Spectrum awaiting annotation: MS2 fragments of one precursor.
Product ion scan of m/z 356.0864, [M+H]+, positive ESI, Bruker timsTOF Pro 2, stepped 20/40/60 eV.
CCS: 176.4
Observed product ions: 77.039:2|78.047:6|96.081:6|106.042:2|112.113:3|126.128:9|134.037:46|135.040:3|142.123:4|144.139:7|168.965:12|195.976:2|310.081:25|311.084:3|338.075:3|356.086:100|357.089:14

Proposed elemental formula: C16H22BrNO3. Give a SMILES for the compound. O=C(O)C(c1cccc(Br)c1)N1CCC(CO)(CCC)C1. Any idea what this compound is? 2-(3-bromophenyl)-2-[3-(hydroxymethyl)-3-propylpyrrolidin-1-yl]acetic acid.
